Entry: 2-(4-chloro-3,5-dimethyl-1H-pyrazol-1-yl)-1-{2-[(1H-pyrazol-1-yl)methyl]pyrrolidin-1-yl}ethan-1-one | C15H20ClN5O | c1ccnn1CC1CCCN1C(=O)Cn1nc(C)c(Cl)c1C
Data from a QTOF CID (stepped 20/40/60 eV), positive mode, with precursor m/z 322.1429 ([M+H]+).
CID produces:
- high [above 30% of base peak]: 84.081 [C5H10N+] 112.076 [C6H10NO+] 143.038 [C6H8ClN2+] 152.119 [C8H14N3+] 254.106 [C12H17ClN3O+] 322.143 [C15H21ClN5O+]
- mid [5-30%]: 80.050 [C5H6N+] 116.026 171.033 [C7H8ClN2O+] 192.114 [C10H14N3O+]
- low [below 5%]: 82.065 [C5H8N+] 96.081 [C6H10N+]
CCS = 167.9
